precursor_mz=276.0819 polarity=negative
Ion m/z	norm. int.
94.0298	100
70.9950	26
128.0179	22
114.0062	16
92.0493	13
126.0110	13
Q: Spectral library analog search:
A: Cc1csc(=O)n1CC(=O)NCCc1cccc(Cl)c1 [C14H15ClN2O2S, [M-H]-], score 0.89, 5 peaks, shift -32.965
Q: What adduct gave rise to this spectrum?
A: [M-H]-
Q: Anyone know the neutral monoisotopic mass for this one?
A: 277.0885
Q: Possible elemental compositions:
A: C8H18F3N3S2 (-0.9 ppm), C13H15N3O2S (+2.4 ppm), C10H13F2N3O4 (+6.4 ppm), C15H13F2NO2 (-8.2 ppm); 31 CHNOPSFCl formulas within 10 ppm
Q: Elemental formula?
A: C13H15N3O2S
Q: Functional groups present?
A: amide; pyridine; thiazole
Q: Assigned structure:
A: Cc1csc(=O)n1CC(=O)NCCc1cccnc1
Q: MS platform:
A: Bruker timsTOF Pro 2
Q: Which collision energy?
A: 40 eV
Q: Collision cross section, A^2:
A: 159.0
